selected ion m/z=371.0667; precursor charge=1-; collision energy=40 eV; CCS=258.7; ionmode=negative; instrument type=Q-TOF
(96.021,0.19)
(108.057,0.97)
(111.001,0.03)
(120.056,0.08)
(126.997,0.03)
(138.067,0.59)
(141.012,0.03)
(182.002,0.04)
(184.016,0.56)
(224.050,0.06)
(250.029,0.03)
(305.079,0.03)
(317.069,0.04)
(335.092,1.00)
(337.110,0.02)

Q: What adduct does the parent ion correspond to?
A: [M+Cl]-
Q: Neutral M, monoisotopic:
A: 336.0989
Q: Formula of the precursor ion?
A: C15H17Cl2N4O3-
Q: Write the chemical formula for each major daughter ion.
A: 335.092 C15H16ClN4O3-, 138.067 C6H8N3O-, 120.056 C6H6N3-, 108.057 C5H6N3-, 96.021 C3H2N3O-
Q: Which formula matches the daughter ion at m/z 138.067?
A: C6H8N3O-
Q: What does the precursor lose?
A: ClH (hydrogen chloride) to 335.092
Q: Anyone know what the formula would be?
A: C15H17ClN4O3
Q: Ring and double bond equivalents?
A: 9
Q: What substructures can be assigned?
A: amide; methoxy; benzene ring; aryl chloride
Q: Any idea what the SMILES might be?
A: COc1ccc(C(=O)NCC2CCOC2c2ncn[nH]2)cc1Cl
